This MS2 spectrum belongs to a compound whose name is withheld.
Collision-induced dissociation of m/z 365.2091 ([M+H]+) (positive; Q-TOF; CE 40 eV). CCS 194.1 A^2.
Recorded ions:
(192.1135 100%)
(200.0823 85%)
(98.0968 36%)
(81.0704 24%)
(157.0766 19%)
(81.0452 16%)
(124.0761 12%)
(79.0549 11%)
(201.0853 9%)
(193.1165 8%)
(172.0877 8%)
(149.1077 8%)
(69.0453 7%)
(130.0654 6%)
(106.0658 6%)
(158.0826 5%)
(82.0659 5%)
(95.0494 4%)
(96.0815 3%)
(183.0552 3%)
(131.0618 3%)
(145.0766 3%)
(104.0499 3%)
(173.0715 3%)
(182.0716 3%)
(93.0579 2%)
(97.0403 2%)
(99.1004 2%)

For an [M+H]+ ion, the uncharged species has mass 365.2091 - 1.0073 = 364.2018 Da.
43 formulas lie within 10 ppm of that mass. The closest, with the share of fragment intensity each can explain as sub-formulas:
C17H25FN6O2 -1.3 ppm, 92%
C20H24N6O +1.8 ppm, 93%
C18H29N4O2P -2.7 ppm, 92%
C17H28N6OS -7.4 ppm, 91%
Tied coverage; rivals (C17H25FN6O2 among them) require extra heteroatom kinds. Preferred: C20H24N6O, +1.8 ppm, RDBE 12.
My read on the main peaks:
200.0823 C11H10N3O+, loss of C9H15N3
192.1135 C10H14N3O+, loss of C10H11N3
172.0877 C10H10N3+, loss of C10H15N3O
157.0766 C10H9N2+, loss of C10H16N4O
124.0761 C7H10NO+, loss of C13H15N5
98.0968 C6H12N+, loss of C14H13N5O
81.0704 C6H9+, loss of C14H16N6O
81.0452 C4H5N2+, loss of C16H20N4O
79.0549 C6H7+, loss of C14H18N6O
Proposed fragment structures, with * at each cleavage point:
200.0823 *C(=O)Nc1cn(-c2ccccc2)nc1C
192.1135 *C(=O)N1CCC(Cn2cccn2)CC1
172.0877 *Nc1cn(-c2ccccc2)nc1C
157.0766 *c1cn(-c2ccccc2)nc1C
Best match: Cc1nn(-c2ccccc2)cc1NC(=O)N1CCC(Cn2cccn2)CC1 [C20H24N6O]
